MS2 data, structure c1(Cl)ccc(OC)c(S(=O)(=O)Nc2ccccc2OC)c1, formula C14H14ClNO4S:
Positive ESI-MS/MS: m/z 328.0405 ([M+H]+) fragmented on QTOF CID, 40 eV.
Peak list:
80.049 <11%> "C5H6N+"
95.049 <2%> "C6H7O+"
108.045 <94%> "C6H6NO+"
123.068 <100%> "C7H9NO+"
124.111 <6%>
138.057 <3%>
145.066 <2%>
146.051 <9%>
153.092 <8%>
CCS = 190.0
